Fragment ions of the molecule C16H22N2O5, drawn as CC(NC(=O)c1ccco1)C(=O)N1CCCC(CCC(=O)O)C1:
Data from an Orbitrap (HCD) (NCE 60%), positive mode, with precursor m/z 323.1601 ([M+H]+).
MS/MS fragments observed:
Abundant, >30%: 95.0127 [C5H3O2+],96.0807 [C6H10N+]
Less abundant, 5-30%: 158.1176 [C8H16NO2+],140.1070 [C8H14NO+],138.0550 [C7H8NO2+]
Low abundance, <5%: 81.0698 [C6H9+],95.0854 [C7H11+]
